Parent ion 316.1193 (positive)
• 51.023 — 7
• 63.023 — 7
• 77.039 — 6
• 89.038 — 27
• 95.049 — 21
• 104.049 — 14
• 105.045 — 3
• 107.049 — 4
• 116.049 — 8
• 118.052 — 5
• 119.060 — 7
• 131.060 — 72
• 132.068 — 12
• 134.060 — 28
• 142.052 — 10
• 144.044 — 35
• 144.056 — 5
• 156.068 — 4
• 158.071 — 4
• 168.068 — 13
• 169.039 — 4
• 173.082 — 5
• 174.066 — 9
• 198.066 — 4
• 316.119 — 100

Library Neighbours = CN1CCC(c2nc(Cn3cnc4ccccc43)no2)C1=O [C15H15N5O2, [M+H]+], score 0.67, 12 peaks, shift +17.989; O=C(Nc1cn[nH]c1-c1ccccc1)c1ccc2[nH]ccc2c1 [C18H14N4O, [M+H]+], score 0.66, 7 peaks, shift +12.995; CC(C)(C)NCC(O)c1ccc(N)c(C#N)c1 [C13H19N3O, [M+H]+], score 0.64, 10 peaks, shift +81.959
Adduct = [M+H]+
Formula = C18H13N5O
Precursor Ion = C18H14N5O+
Smiles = c1cc(-c2nc(Cn3cnc4ccccc43)no2)c2[nH]ccc2c1
Name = 1-{[5-(1H-indol-7-yl)-1,2,4-oxadiazol-3-yl]methyl}-1H-1,3-benzodiazole
Instrument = Orbitrap ID-X, MSn scans merged into one pseudo-MS2
Collision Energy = merged NCE 20/40/45/60
